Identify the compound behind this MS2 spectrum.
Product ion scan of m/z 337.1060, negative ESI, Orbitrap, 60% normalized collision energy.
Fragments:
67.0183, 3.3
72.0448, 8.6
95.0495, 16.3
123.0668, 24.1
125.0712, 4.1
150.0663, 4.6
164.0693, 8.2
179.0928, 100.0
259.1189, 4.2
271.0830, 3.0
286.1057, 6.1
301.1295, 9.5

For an [M+Cl]- ion, the uncharged species has mass 337.1060 - 34.9694 = 302.1366 Da.
My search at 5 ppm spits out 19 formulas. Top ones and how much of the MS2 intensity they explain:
C9H19N8O2P -0.9 ppm, 95%
C10H19ClN8O -1.4 ppm, 95%
C13H17F3N4O +3.8 ppm, 88%
C15H18N4O3 -4.3 ppm, 98%
C11H14N10O +4.6 ppm, 88%
Going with C15H18N4O3 here - most fragments fit it, -4.3 ppm off, RDBE 9.
Product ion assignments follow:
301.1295 C15H17N4O3-, loss of hydrogen chloride (ClH)
286.1057 C14H14N4O3-, loss of CH4Cl
179.0928 C8H11N4O-, loss of C7H7ClO2
164.0693 C7H8N4O-, loss of C8H10ClO2
123.0668 C5H7N4-, loss of C10H11ClO3
95.0495 C6H7O-, loss of C9H11ClN4O2
72.0448 C3H6NO-, loss of C12H12ClN3O2
Bond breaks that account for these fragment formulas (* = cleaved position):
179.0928 *Nc1nn(C)c2c1CC(C)C(=O)N2
95.0495 *c1cc(C)oc1C
72.0448 *NC(=O)C(*)C
The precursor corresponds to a C15H18N4O3 species with structure Cc1cc(C(=O)Nc2nn(C)c3c2CC(C)C(=O)N3)c(C)o1.
